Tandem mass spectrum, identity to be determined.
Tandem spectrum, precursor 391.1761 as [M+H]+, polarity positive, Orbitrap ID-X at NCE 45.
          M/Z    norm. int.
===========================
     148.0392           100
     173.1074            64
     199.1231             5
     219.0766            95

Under [M+H]+, neutral M equals 391.1761 - 1.0073 = 390.1688 Da.
53 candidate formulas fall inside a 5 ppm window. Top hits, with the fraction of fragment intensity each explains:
C12H20F2N10O3 +0.1 ppm, 100%
C22H22N4O3 -0.9 ppm, 100%
C17H23ClN8O +1.3 ppm, 100%
Rather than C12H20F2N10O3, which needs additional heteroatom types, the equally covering C22H22N4O3 is selected (-0.9 ppm, RDBE 14).
Fragment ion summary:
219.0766 C11H11N2O3+, loss of C11H12N2
199.1231 C13H15N2+, loss of C9H8N2O3
173.1074 C11H13N2+, loss of C11H10N2O3
148.0392 C8H6NO2+, loss of C14H17N3O
Suggested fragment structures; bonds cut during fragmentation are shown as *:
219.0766 *CCNC(=O)Cn1c(=O)oc2ccccc21
199.1231 *CCn1nc(C)c(-c2ccccc2)c1C
173.1074 *n1nc(C)c(-c2ccccc2)c1C
148.0392 *Cn1c(=O)oc2ccccc21
Correct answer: Cc1nn(CCNC(=O)Cn2c(=O)oc3ccccc32)c(C)c1-c1ccccc1 with formula C22H22N4O3
